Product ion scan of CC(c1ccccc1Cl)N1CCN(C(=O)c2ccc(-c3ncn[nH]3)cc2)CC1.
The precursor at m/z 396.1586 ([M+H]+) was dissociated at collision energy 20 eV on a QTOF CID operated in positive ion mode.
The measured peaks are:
396.159:584[C21H23ClN5O+] 258.136:999[C13H16N5O+] 172.051:418[C9H6N3O+] 139.032:239[C8H8Cl+]
